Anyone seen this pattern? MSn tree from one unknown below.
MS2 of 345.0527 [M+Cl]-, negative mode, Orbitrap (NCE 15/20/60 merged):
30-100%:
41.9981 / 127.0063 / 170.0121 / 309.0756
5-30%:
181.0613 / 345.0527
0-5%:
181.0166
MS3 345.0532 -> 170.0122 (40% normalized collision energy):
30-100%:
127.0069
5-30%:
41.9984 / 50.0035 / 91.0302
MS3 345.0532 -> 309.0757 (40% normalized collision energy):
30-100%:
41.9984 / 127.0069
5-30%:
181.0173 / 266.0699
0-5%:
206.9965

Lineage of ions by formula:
C13H15Cl2N4O3- -(C7H10ClNO2)-> C6H5ClN3O-
C13H15Cl2N4O3- -(ClH)-> C13H14ClN4O3-
Anyone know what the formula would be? C13H15ClN4O3. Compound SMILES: CC(C)N1C(=O)CC(NC(=O)Nc2cncc(Cl)c2)C1=O.
